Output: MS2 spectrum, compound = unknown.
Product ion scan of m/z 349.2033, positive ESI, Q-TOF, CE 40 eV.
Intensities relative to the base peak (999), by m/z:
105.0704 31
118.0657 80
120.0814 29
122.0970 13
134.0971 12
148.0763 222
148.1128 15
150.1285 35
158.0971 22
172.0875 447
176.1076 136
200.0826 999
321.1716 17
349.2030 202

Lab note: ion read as [M+H]+, so M = 349.2033 - 1.0073 = 348.1960 Da.
Of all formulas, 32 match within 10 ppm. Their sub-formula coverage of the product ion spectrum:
C18H25FN4O2 -0.4 ppm, 99%
C13H26ClFN8 +2.1 ppm, 55%
C21H24N4O +2.9 ppm, 99%
C11H22F2N10O +4.1 ppm, 99%
C18H28N4OS -6.8 ppm, 99%
Parsimony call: C21H24N4O (+2.9 ppm, RDBE 12) beats C18H25FN4O2, which covers the fragments equally but needs more heteroatom kinds.
Peak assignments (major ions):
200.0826 C11H10N3O+, loss of C10H15N
176.1076 C11H14NO+, loss of C10H11N3
172.0875 C10H10N3+, loss of C11H15NO
150.1285 C10H16N+, loss of C11H9N3O
148.0763 C9H10NO+, loss of C12H15N3
118.0657 C8H8N+, loss of C13H17N3O
105.0704 C8H9+, loss of C13H16N4O
Possible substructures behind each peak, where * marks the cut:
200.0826 *C(=O)Cc1nnc(-c2ccccc2)n1C
176.1076 *C(=O)N(CC)c1cc(C)ccc1C
172.0875 *Cc1nnc(-c2ccccc2)n1C
150.1285 *N(CC)c1cc(C)ccc1C
So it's CCN(C(=O)Cc1nnc(-c2ccccc2)n1C)c1cc(C)ccc1C, which fits C21H24N4O.
